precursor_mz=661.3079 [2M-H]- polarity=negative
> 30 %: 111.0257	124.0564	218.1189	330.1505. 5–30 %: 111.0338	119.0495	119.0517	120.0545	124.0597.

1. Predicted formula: C19H22FNO3
2. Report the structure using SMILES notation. CN(CCc1ccccc1O)C(=O)C(C)(C)Oc1ccc(F)cc1
3. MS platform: Bruker timsTOF Pro 2
4. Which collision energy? 20/40/60 eV combined
5. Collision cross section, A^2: 254.7
